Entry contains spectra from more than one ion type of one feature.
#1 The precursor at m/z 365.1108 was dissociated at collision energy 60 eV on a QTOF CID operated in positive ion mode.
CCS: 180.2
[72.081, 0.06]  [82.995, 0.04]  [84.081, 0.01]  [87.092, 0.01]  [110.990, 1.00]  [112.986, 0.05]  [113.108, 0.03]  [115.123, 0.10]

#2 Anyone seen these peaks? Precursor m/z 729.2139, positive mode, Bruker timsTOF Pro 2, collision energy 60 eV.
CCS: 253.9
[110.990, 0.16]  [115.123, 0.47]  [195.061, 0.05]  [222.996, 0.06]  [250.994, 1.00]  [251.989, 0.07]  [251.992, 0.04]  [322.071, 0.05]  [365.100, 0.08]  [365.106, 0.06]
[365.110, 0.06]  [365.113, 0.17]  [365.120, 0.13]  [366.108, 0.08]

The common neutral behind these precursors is 364.1035 from 365.1108 as [M+H]+, 364.1033 from 729.2139 as [2M+H]+.
- Assigned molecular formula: C16H20N4O2S2
- Note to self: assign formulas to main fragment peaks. from the [2M+H]+ precursor, 250.994 C10H7N2O2S2+, 115.123 C6H15N2+, 110.990 C5H3OS+
- Which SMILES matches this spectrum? CCN1CCN(C(=O)Cc2csc(NC(=O)c3cccs3)n2)CC1
